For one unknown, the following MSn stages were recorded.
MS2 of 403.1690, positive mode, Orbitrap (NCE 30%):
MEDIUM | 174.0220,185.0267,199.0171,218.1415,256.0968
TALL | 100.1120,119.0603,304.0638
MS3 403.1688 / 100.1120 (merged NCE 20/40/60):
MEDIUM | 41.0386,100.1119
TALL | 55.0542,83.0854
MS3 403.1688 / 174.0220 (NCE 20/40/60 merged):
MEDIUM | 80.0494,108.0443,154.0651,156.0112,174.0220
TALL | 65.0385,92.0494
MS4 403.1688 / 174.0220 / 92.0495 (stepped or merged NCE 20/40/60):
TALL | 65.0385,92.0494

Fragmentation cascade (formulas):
C21H27N2O4S+, minus C15H13NO4S gives C6H14N+
C21H27N2O4S+, minus C15H19NO gives C6H8NO3S+, minus H2O3S gives C6H6N+
- Adduct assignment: [M+H]+
- Molecular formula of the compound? C21H26N2O4S
- What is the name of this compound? N-cyclohexyl-2-{[(4-ethoxyphenyl)sulfonyl]amino}benzamide
- Connectivity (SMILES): CCOc1ccc(S(=O)(=O)Nc2ccccc2C(=O)NC2CCCCC2)cc1
